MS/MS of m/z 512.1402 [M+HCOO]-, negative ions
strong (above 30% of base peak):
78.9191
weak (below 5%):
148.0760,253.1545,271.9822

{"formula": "C21H30BrN3O4", "fragments": "148.0760 C9H10NO-, 78.9191 Br-", "diagnostic_ions": "78.9191 = bromide", "smiles": "CNC(=O)CN(Cc1cc(OC)ccc1Br)C(=O)CCC1CCN(C(C)=O)CC1", "name": "3-(1-acetylpiperidin-4-yl)-N-[(2-bromo-5-methoxyphenyl)methyl]-N-[(methylcarbamoyl)methyl]propanamide", "instrument": "Bruker timsTOF Pro 2", "collision_energy": "60 eV", "ccs": "215.0"}
